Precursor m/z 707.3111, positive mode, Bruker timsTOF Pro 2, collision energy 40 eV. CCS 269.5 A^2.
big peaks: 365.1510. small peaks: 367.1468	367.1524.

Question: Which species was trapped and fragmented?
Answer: [2M+Na]+
Question: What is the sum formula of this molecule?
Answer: C16H26N2O4S
Question: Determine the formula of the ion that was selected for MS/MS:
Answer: C32H52N4NaO8S2+
